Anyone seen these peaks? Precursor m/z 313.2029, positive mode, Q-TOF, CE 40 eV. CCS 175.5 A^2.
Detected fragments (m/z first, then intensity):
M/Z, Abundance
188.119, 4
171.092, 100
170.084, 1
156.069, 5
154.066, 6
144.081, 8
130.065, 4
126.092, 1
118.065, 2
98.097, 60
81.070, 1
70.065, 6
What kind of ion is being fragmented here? [M+H]+. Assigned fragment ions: 171.092 C11H11N2+, 144.081 C10H10N+, 98.097 C6H12N+. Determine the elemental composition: C18H24N4O. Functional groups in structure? amide; secondary amine; benzene ring; piperidine; pyrazole. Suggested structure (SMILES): Cc1ccn(-c2ccccc2CNC(=O)C2(C)CCCNC2)n1.
